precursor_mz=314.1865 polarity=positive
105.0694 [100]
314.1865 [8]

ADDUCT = [M+H]+
FORMULA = C18H23N3O2
SMILES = Cc1ccccc1Cn1nc(C)c(NC(=O)C2CCCO2)c1C
INSTRUMENT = Orbitrap ID-X
COLLISION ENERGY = NCE 30%
